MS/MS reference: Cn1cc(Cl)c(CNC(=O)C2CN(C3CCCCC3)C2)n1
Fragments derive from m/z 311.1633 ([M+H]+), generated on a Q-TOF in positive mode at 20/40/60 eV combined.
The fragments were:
83.0860[3] C6H11+; 112.1125[16] C7H14N+; 129.0217[100] C5H6ClN2+; 158.0483[2] C6H9ClN3+; 200.0588[9] C8H11ClN3O+; 229.0854[6] C9H14ClN4O+; 311.1638[73] C15H24ClN4O+
CCS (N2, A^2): 182.7
